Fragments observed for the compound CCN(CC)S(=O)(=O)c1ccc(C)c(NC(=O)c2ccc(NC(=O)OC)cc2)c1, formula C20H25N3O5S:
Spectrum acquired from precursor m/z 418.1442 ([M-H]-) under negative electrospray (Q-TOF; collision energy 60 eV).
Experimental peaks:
m/z	RelativeIntensity	label
250.075	100
238.088	37	C15H12NO2-
104.050	36	C7H6N-
232.065	28
105.035	24	C7H5O-
131.038	18	C8H5NO-
264.091	17
224.095	17
223.088	17	C14H11N2O-
118.029	15	C7H4NO-
210.092	14	C14H12NO-
237.103	12	C15H13N2O-
132.045	11	C8H6NO-
91.043	8	C6H5N-
102.034	7	C7H4N-
103.043	7	C7H5N-
Collision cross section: 208.9
